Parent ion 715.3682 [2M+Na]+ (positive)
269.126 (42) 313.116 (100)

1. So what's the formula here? C19H26N2O4
2. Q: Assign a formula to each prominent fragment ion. 313.116 C15H18N2NaO4+; 269.126 C14H18N2NaO2+
3. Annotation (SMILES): CC(C)(C)OC(=O)Nc1cccc2c1CCCN2C(=O)C1CCCO1
4. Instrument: Bruker timsTOF Pro 2
5. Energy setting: 60 eV
6. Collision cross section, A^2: 272.5
